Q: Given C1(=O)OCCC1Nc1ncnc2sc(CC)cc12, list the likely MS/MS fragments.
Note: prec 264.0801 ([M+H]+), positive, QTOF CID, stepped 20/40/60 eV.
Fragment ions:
<mz_array>137.0171 150.0252 163.0329 164.0379 165.0444 179.0639 180.0602 190.0438 191.0535 192.0589 206.0749 218.0750 236.0856 264.0808</mz_array>
<intensity_array>10 14 6 10 11 12 5 8 10 6 57 26 18 100</intensity_array>
<label>"C6H5N2S+" "C7H6N2S+" "C8H7N2S+" "" "" "" "C8H10N3S+" "C9H8N3S+" "" "C9H10N3S+" "C10H12N3S+" "C11H12N3S+" "C11H14N3OS+" "C12H14N3O2S+"</label>
CCS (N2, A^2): 161.1
